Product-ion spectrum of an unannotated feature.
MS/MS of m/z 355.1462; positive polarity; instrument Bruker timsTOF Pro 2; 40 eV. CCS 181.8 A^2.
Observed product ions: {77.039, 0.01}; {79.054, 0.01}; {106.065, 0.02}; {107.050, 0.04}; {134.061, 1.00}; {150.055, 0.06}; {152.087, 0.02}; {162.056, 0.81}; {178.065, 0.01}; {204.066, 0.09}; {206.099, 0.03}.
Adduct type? [M+H]+. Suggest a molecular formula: C20H19FN2O3. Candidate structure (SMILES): O=C(CCN1C(=O)COc2ccccc21)N1CCCc2ccc(F)cc21.
